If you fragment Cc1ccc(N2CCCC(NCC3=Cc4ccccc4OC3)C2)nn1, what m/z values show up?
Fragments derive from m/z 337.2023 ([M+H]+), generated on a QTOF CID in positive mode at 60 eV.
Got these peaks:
strong (>30%): 91.0549 115.0546 117.0702 145.0652
medium (5-30%): 127.0547
weak (<5%): 122.0718 134.0720 144.0571 148.0871 176.1185
